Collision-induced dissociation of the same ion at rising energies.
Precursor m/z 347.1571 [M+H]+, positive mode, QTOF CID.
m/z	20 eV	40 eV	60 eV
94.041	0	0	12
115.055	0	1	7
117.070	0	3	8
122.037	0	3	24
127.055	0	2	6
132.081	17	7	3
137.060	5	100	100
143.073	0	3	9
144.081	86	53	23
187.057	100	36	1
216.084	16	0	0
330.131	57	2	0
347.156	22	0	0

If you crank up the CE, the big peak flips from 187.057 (C9H9F2O2+) to 137.060 (C8H9O2+).
Q: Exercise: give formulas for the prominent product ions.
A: 330.131 C19H18F2NO2+; 216.084 C10H12F2NO2+; 187.057 C9H9F2O2+; 137.060 C8H9O2+; 132.081 C9H10N+; 122.037 C7H6O2+; 94.041 C6H6O+
Q: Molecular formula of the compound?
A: C19H20F2N2O2
Q: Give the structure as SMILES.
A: COc1cc(CNCCc2c[nH]c3ccccc23)ccc1OC(F)F
